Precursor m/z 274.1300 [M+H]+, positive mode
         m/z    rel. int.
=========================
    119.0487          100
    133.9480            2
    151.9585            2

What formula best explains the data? C13H15N5O2. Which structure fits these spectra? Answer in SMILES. Cc1ccc(C(=O)N2CCOC(c3nn[nH]n3)C2)cc1. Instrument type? Orbitrap ID-X. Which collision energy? 30% (normalized).
